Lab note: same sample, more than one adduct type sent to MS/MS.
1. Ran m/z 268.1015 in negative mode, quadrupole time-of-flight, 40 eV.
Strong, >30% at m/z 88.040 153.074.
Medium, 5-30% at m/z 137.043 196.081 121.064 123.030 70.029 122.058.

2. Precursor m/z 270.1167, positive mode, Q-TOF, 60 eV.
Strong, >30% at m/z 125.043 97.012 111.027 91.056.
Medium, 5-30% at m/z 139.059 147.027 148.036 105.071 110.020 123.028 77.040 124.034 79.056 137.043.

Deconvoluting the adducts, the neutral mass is 269.1088 from 268.1015 as [M-H]-, 269.1094 from 270.1167 as [M+H]+.
1. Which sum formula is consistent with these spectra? C13H19NO3S
2. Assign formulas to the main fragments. from the [M-H]- precursor, 196.081 C10H14NOS-, 153.074 C9H13S-, 137.043 C8H9S-, 88.040 C3H6NO2-, 70.029 C3H4NO-
3. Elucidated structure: Cc1cc(CCCC(=O)NCCC(=O)O)c(C)s1
